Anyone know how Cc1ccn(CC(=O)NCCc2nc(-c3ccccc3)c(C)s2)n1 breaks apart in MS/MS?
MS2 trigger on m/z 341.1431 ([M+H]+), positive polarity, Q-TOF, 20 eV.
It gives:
Intense, above 30% of base peak:
202.0691 [C12H12NS+],341.1441 [C18H21N4OS+]
Moderate, 5-30%:
219.0956 [C12H15N2S+],140.0823 [C6H10N3O+]
Faint, below 5%:
259.0910 [C14H15N2OS+]
CCS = 177.7
